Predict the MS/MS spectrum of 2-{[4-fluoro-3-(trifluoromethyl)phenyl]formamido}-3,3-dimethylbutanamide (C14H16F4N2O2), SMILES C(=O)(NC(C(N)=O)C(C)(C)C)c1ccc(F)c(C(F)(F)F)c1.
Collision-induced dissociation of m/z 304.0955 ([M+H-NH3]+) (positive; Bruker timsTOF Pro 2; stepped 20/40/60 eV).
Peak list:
{"mz": 107.0495, "int": 8}, {"mz": 113.0210, "int": 14}, {"mz": 163.0170, "int": 100} [C7H3F4+], {"mz": 191.0113, "int": 44} [C8H3F4O+], {"mz": 276.1043, "int": 5}
CCS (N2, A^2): 170.2
